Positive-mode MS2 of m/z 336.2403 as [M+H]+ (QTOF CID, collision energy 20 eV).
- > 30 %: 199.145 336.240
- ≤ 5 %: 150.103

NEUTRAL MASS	335.2321
CANDIDATE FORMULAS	C17H29N5O2 (+2.7 ppm), C16H34ClN3O2 (-2.8 ppm), C17H37NOS2 (+4.1 ppm), C12H27F2N9 (-8.1 ppm), C15H28F3N5 (+10.0 ppm); 11 CHNOPSFCl formulas within 10 ppm
FORMULA	C17H29N5O2
FRAGMENTS	199.145 C10H19N2O2+, 150.103 C8H12N3+
GROUPS	tertiary amine, carbamate, piperazine
SMILES	CC(C)COC(=O)N1CCN(Cc2nnc(C3CCC3)n2C)CC1
